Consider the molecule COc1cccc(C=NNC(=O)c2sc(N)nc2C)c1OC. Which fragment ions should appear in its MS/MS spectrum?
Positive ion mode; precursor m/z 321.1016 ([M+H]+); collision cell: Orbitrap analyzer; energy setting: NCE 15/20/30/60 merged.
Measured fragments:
strong (>30%): 115.0322 321.1015
medium (5-30%): 73.0103 87.0133 88.0211 114.0242 141.0115 207.0765
